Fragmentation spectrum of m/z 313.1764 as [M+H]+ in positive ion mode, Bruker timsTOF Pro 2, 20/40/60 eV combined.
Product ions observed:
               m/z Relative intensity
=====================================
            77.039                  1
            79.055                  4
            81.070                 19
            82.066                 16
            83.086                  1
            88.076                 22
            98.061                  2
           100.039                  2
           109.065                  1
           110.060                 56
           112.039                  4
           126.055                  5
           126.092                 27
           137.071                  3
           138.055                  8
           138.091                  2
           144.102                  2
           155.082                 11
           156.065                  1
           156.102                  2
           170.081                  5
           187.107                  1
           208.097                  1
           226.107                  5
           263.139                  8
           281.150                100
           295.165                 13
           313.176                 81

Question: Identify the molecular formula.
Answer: C15H24N2O5
Question: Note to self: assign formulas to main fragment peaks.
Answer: 281.150 C14H21N2O4+; 126.092 C7H12NO+; 110.060 C6H8NO+
Question: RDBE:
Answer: 5
Question: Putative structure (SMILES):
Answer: COCCN1CC(C(=O)NC2CCC(C(=O)O)CC2)CC1=O
Question: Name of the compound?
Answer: 4-[1-(2-methoxyethyl)-5-oxopyrrolidine-3-amido]cyclohexane-1-carboxylic acid
